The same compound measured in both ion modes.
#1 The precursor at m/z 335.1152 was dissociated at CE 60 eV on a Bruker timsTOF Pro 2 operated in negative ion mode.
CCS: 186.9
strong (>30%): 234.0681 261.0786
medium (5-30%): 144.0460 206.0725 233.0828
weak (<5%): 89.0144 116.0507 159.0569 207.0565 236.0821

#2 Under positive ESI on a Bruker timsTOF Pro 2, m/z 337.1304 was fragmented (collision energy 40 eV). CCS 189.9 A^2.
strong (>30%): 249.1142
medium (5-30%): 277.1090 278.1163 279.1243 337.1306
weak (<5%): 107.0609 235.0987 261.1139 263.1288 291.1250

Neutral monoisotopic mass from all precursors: 336.1225 from 335.1152 as [M-H]-; 336.1231 from 337.1304 as [M+H]+.
Question: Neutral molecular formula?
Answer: C18H16N4O3
Question: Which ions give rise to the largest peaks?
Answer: from the [M+H]+ precursor, 279.1243 C16H15N4O+; 277.1090 C16H13N4O+; 249.1142 C15H13N4+; 235.0987 C14H11N4+; 107.0609 C6H7N2+
Question: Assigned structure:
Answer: Cn1cc(-c2ccnc(C=Cc3cccc(OCC(=O)O)c3)n2)cn1
